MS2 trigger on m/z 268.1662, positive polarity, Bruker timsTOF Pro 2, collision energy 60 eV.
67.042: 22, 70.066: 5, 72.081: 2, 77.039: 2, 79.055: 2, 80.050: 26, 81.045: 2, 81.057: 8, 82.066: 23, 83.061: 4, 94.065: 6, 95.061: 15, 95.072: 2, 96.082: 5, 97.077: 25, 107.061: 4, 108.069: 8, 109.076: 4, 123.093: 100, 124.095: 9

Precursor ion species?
[M+H]+
What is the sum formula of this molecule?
C13H21N3O3
Total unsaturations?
5
Structure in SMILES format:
CCCN(CC(=O)O)C(=O)C(C)n1nc(C)cc1C
